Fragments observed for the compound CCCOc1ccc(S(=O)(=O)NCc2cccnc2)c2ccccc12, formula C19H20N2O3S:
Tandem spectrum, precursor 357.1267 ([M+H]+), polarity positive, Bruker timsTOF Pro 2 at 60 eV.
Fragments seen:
strong (> 30 %)	79.042, 80.049, 107.061
medium (5–30 %)	115.055, 131.050, 143.049, 144.057, 159.045
Ion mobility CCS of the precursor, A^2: 191.0
